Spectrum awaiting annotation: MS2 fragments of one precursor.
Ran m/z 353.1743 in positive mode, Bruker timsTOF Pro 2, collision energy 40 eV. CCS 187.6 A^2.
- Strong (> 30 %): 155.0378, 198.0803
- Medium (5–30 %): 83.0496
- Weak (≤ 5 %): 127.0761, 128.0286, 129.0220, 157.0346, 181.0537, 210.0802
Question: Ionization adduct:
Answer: [M+H]+
Question: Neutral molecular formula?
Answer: C17H25ClN4O2
Question: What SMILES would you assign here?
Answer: NCC(C(=O)N1CCN(c2ncccc2Cl)CC1)C1CCOCC1
